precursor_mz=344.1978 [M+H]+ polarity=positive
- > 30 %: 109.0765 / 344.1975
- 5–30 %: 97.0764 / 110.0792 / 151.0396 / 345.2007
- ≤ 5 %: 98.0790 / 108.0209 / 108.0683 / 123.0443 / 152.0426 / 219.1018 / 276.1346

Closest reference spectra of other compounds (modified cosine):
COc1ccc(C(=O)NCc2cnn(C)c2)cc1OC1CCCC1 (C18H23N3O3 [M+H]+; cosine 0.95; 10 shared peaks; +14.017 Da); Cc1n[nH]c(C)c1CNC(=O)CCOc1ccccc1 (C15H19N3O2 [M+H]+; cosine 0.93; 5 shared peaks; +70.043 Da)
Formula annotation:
C19H25N3O3
Which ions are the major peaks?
276.1346 C14H18N3O3+, 151.0396 C8H7O3+, 109.0765 C6H9N2+, 97.0764 C5H9N2+
Propose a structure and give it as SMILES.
COc1ccc(C(=O)NCc2cnn(C)c2C)cc1OC1CCCC1
MS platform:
Bruker timsTOF Pro 2
Collision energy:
20/40/60 eV combined
CCS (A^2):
198.7
